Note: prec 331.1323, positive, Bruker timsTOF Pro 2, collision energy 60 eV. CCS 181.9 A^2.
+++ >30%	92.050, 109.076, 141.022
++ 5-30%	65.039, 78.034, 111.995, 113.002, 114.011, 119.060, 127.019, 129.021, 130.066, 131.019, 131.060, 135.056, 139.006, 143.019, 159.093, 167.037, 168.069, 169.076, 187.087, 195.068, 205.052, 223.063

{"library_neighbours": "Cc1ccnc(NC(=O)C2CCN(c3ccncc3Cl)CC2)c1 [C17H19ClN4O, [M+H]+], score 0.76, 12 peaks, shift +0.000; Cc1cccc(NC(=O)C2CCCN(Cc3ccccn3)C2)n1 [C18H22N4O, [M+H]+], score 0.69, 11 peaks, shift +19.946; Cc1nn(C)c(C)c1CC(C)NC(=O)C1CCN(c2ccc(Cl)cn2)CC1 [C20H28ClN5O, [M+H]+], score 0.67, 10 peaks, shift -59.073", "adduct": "[M+H]+", "candidate_formulas": "C17H19ClN4O (+0.9 ppm), C15H15FN6O2 (+2.9 ppm), C13H23N4O2PS (-8.8 ppm); 66 CHNOPSFCl formulas within 10 ppm", "formula": "C17H19ClN4O", "fragments": "141.022 C6H6ClN2+; 139.006 C6H4ClN2+; 129.021 C5H6ClN2+; 109.076 C6H9N2+; 92.050 C6H6N+", "groups": "amide, pyridine, piperidine, aryl chloride", "smiles": "Cc1cccc(NC(=O)C2CCN(c3ccncc3Cl)CC2)n1"}
